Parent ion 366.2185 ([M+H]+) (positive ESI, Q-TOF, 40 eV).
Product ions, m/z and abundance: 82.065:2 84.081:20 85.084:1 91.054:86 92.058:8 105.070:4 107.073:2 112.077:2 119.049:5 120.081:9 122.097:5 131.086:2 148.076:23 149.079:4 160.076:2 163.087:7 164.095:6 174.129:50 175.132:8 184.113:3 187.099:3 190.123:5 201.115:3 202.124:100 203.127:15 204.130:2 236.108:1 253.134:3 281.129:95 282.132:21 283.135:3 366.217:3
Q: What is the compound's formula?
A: C22H27N3O2
Q: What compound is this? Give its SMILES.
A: CN(C)c1cccc(C(=O)NCc2ccc(C(=O)N3CCCCC3)cc2)c1
Q: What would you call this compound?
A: 3-(dimethylamino)-N-{[4-(piperidine-1-carbonyl)phenyl]methyl}benzamide
